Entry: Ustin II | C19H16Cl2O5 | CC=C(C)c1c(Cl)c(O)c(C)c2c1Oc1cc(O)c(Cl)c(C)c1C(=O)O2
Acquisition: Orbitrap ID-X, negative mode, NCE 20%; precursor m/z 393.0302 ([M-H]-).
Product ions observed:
313.0620/28 [C18H14ClO3-] 329.0566/7 [C18H14ClO4-] 342.0275/6 [C18H11ClO5-] 357.0513/25 [C19H14ClO5-] 393.0281/100 [C19H15Cl2O5-]
